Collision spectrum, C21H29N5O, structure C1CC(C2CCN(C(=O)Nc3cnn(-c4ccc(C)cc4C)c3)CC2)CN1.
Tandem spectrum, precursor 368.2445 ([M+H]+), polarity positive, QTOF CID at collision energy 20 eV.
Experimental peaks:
TALL [30-100%]: 214.0980 [C12H12N3O+], 155.1547 [C9H19N2+]. MEDIUM [5-30%]: 181.1340 [C10H17N2O+], 368.2451 [C21H30N5O+].
